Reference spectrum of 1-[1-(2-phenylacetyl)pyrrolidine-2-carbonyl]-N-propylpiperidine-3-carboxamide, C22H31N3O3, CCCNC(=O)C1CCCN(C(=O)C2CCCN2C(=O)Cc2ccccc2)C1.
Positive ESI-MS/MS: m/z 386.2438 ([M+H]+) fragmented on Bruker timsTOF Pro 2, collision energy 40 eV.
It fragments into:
**high (>30%)** 188.108 [C12H14NO+] / 171.150 [C9H19N2O+] / 91.055 [C7H7+] / 70.066 [C4H8N+]
**mid (5-30%)** 216.102 [C13H14NO2+] / 153.140 [C9H17N2+] / 142.123 [C8H16NO+]
**low (<5%)** 112.077 [C6H10NO+] / 84.081 [C5H10N+] / 68.051 [C4H6N+]
